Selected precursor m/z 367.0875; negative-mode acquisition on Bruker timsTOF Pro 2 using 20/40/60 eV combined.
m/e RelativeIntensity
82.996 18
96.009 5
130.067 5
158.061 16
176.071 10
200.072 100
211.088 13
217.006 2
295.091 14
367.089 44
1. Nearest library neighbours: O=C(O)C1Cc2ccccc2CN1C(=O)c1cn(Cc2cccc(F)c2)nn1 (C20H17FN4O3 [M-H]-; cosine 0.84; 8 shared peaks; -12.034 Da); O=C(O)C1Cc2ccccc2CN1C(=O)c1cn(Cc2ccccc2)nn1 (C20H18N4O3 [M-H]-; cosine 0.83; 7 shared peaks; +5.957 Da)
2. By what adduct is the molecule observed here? [M-H]-
3. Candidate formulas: C18H16N4O3S (+1.3 ppm), C13H16F4N4O2S (+4.8 ppm), C24H17O2P (-5.0 ppm), C10H23ClFN2O7P (+8.8 ppm); 141 CHNOPSFCl formulas within 10 ppm
4. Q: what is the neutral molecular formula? C18H16N4O3S
5. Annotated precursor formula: C18H15N4O3S-
6. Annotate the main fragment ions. 176.071 C10H10NO2-, 158.061 C10H8NO-, 82.996 C4H3S-
7. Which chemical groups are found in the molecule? carboxylic acid, amide, benzene ring, thiophene
8. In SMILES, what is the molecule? O=C(O)C1Cc2ccccc2CN1C(=O)c1cn(Cc2cccs2)nn1
9. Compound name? 2-{1-[(thiophen-2-yl)methyl]-1H-1,2,3-triazole-4-carbonyl}-1,2,3,4-tetrahydroisoquinoline-3-carboxylic acid
